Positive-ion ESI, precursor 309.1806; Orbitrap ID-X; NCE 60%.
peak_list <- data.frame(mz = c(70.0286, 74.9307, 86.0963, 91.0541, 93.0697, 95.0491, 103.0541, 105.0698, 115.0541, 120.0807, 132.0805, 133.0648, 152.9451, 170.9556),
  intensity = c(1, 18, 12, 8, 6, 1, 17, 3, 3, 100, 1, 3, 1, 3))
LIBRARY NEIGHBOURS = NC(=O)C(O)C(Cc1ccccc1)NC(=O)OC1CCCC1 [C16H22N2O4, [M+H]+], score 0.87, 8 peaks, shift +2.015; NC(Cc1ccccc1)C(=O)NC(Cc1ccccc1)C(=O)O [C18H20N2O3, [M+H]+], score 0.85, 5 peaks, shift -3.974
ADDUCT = [M+H]+
FORMULA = C16H24N2O4
CLASS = Organic acids and derivatives > Peptidomimetics > Hybrid peptides
NP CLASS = Amino acids and Peptides > Small peptides
SMILES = CC(C)CC(NC(=O)C(O)C(N)Cc1ccccc1)C(=O)O
NAME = Bestatin
MAIN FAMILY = Streptomycetaceae
